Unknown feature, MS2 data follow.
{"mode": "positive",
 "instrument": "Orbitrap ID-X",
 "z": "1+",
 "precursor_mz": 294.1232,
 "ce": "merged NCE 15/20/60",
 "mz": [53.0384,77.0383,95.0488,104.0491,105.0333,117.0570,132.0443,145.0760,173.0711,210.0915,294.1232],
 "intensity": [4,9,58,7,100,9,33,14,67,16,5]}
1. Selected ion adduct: [M+H]+
2. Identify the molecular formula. C17H15N3O2
3. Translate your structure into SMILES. Cc1noc(C(NC(=O)c2ccccc2)c2ccccc2)n1
